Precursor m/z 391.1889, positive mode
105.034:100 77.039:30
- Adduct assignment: [M+H]+
- What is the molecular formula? C21H22N6O2
- Anything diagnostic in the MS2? 105.034 = benzoyl, 77.039 = phenyl
- Please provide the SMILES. N1(C(=O)c2ccccc2)CCCC1(C)C(=O)NCc1nnnn1-c1ccccc1
- Instrument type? Bruker timsTOF Pro 2
- Collision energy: 60 eV
- Collision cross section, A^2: 193.5
